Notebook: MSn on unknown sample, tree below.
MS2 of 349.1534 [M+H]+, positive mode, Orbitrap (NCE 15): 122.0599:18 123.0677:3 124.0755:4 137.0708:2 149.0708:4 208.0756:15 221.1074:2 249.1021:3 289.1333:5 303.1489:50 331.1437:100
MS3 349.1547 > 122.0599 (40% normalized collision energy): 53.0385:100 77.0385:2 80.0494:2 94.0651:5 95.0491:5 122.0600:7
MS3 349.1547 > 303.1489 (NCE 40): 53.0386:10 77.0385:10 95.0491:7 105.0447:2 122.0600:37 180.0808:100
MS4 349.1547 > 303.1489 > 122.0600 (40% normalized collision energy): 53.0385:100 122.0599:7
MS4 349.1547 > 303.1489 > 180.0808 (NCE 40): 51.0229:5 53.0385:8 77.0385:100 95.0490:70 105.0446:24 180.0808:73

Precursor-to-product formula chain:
C21H21N2O3+ -(C14H13NO2)-> C7H8NO+
C21H21N2O3+ -(CH2O2)-> C20H19N2O+ -(C13H11N)-> C7H8NO+
C21H21N2O3+ -(CH2O2)-> C20H19N2O+ -(C7H9NO)-> C13H10N+
Formula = C21H20N2O3
Smiles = Cc1ccc(C(C)=NNC(=O)C(O)(c2ccccc2)c2ccccc2)o1
